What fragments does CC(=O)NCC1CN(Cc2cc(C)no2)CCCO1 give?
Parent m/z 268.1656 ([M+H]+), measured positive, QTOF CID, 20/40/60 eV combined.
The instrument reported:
68.0499 8
70.0651 8
84.0810 11
94.0654 5
96.0446 50
116.0707 7
125.0713 5
126.0915 21
139.0867 12
153.1025 9
165.1020 9
171.1129 5
185.1288 52
209.1289 76
226.1547 7
240.1345 5
268.1660 100
